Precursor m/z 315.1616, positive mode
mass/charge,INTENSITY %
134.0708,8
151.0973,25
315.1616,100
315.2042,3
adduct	[M+H]+
formula	C17H19FN4O
fragments	151.0973 C7H11N4+, 134.0708 C7H8N3+
groups	amide; benzene ring; pyrimidine; aryl fluoride
smiles	c1(NC2CN(C(=O)CCc3ccc(C)c(F)c3)C2)ncccn1
instrument	Orbitrap ID-X
collision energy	NCE 20
